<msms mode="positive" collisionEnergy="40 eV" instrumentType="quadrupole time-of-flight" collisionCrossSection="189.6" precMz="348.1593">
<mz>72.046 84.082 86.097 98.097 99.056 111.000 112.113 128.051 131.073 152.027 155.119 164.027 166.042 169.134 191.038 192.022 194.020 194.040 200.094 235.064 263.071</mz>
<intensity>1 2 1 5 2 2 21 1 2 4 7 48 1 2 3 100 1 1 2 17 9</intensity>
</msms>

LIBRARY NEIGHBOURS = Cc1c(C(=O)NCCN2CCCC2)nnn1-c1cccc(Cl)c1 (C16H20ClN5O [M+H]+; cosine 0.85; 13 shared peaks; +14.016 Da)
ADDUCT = [M+H]+
NEUTRAL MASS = 347.1513
FORMULA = C17H22ClN5O
SMILES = Cc1c(C(=O)NCCN2CCCCC2)nnn1-c1cccc(Cl)c1
NAME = 1-(3-chlorophenyl)-5-methyl-N-[2-(piperidin-1-yl)ethyl]-1H-1,2,3-triazole-4-carboxamide
